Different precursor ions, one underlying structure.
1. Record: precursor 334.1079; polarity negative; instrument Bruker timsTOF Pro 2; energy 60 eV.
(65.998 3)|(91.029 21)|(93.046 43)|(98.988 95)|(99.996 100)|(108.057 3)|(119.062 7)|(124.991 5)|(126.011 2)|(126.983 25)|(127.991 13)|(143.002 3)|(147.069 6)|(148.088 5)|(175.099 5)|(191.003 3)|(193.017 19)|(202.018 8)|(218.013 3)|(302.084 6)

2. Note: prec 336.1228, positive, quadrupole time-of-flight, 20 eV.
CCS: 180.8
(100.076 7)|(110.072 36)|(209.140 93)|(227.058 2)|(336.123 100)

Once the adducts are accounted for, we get 335.1152 from 334.1079 as [M-H]-; 335.1155 from 336.1228 as [M+H]+.
formula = C15H18ClN5O2
fragments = from the [M+H]+ precursor, 209.140 C10H17N4O+, 110.072 C5H8N3+, 100.076 C5H10NO+
smiles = COC1CC(c2nnc3n2CCC3)N(C(=O)c2cc(Cl)c[nH]2)C1
